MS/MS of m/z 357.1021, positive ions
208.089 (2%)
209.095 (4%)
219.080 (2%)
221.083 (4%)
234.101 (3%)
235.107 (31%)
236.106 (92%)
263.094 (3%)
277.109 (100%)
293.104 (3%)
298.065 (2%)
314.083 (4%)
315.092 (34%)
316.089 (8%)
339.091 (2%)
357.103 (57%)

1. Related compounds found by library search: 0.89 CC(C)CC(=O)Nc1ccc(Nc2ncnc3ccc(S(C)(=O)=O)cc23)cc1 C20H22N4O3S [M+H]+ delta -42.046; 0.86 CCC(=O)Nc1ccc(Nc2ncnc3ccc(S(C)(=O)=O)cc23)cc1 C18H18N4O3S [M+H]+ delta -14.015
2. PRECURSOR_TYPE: [M+H]+
3. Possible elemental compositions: C10H16N10OS2 (-0.5 ppm), C17H16N4O3S (+1.4 ppm), C19H17ClF4 (-1.9 ppm), C13H20Cl2F2N4O (-9.5 ppm); 114 CHNOPSFCl formulas within 10 ppm
4. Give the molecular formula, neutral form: C17H16N4O3S
5. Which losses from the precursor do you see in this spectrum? C2H2O (ketene) to 315.092
6. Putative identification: N-{4-[(6-methanesulfonylquinazolin-4-yl)amino]phenyl}acetamide
7. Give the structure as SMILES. CC(=O)Nc1ccc(Nc2ncnc3ccc(S(C)(=O)=O)cc23)cc1
8. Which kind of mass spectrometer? Bruker timsTOF Pro 2
9. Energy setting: 40 eV
10. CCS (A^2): 192.5
